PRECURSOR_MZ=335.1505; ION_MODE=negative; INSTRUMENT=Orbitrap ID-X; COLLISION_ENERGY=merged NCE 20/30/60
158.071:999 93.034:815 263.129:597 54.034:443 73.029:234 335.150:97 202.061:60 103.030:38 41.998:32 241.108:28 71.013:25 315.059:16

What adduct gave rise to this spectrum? [M-H]-
Uncharged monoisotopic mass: 336.1586
MolecularFormula: C19H20N4O2
Parent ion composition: C19H19N4O2-
Neutral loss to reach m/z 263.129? C3H4O2
Fingerprint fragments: 41.998 = cyanate
SMILES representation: CC(Oc1ccccc1)C(=O)NCc1cc(-c2ccncc2)nn1C
